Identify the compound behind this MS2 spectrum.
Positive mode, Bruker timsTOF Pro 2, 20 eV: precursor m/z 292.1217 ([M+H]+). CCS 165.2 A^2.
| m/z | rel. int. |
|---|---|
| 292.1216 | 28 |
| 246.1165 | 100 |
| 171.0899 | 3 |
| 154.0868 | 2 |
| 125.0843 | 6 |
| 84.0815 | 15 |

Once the [M+H]+ adduct is accounted for, M = 292.1217 - 1.0073 = 291.1144 Da.
Of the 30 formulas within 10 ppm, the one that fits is C12H21NO5S (+1.3 ppm, RDBE 3).
Diagnostic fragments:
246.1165 C11H20NO3S+, loss of formic acid (or H2O + CO) (CH2O2)
125.0843 C7H11NO+, loss of C5H11O4S
84.0815 C5H10N+, loss of C7H12O5S
Output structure CC(C)CS(=O)(=O)CC(=O)N1CCC(C)(C(=O)O)C1, formula C12H21NO5S.
Remember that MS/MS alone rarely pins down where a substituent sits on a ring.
